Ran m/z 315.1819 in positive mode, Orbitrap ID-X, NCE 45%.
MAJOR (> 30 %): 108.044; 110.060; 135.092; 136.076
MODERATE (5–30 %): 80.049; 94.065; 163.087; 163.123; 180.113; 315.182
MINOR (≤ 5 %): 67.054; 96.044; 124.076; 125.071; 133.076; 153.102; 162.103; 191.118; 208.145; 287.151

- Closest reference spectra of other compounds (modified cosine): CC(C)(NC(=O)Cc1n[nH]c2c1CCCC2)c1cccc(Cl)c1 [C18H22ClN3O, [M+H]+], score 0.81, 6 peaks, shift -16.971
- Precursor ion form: [M+H]+
- Which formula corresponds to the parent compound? C17H22N4O2
- Annotation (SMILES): CCOc1ncccc1CNC(=O)C1CCc2nc(C)[nH]c2C1
